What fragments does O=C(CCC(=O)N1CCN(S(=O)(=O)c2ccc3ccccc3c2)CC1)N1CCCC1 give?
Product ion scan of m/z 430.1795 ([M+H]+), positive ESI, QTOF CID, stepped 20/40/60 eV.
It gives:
large, over 30%: 154.087 [C8H12NO2+] | medium, 5 to 30%: 98.061 [C5H8NO+], 126.092 [C7H12NO+], 127.055 [C10H7+], 359.107 [C18H19N2O4S+] | small, up to 5%: 100.040 [C4H6NO2+], 112.040 [C5H6NO2+], 277.101, 331.112 [C17H19N2O3S+], 361.105, 430.181 [C22H28N3O4S+]
Collision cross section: 203.9
